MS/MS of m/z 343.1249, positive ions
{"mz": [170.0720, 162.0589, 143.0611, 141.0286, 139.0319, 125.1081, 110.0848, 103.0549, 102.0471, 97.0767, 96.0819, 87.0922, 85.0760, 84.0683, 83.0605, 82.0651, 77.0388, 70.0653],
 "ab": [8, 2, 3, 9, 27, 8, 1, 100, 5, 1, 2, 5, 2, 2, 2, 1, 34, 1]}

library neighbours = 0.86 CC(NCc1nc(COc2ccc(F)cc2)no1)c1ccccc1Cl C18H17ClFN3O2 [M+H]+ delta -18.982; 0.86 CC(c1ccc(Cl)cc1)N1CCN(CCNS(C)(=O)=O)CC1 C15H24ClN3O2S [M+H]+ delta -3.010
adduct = [M+H]+
candidate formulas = C16H23ClN2O2S (+2.2 ppm), C13H21ClF6O (-2.6 ppm), C11H23N2O8P (-4.6 ppm); 78 CHNOPSFCl formulas within 10 ppm
formula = C16H23ClN2O2S
precursor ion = C16H24ClN2O2S+
fragments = 170.0720 C9H13ClN+, 125.1081 C7H13N2+, 103.0549 C8H7+, 102.0471 C8H6+, 77.0388 C6H5+
diagnostic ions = 77.0388 = phenyl
smiles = CC(c1cccc(Cl)c1)N1CCN(C2CCS(=O)(=O)C2)CC1
instrument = Bruker timsTOF Pro 2
collision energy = 60 eV
ccs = 176.7
